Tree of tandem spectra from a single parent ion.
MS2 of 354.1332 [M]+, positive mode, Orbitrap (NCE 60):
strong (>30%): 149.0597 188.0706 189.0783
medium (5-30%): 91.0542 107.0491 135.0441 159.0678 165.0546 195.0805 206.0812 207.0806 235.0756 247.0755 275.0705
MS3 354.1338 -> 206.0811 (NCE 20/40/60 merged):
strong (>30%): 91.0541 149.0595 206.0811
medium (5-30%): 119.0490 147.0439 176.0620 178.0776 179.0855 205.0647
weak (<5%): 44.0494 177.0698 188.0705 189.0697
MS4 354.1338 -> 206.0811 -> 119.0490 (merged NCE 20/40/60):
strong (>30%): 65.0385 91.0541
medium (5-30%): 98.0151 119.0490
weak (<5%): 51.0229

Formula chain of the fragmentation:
C20H20NO5+ -(C9H8O2)-> C11H12NO3+ -(C3H5NO2)-> C8H7O+
Q: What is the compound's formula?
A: C20H20NO5+
Q: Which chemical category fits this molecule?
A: Alkaloids and derivatives > Protoberberine alkaloids and derivatives
Q: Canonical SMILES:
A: C[N+]12CCc3cc4c(cc3C1(O)Cc1ccc3c(c1C2)OCO3)OCO4
Q: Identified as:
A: Hydroprotopine
